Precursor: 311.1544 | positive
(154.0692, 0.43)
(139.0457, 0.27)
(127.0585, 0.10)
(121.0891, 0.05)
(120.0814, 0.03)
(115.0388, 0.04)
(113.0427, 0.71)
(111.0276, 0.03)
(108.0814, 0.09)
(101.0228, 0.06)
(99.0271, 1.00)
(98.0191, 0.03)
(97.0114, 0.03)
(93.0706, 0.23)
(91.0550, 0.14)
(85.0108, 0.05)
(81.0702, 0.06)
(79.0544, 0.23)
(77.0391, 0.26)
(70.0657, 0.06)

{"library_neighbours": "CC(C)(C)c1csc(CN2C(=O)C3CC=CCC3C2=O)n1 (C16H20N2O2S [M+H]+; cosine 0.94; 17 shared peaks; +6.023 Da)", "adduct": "[M+H]+", "formula": "C14H22N4O2S", "smiles": "CC(C)(C)c1csc(CNC(=O)N2CC(=O)NC(C)C2)n1", "instrument": "Bruker timsTOF Pro 2", "collision_energy": "60 eV", "ccs": "177.3"}
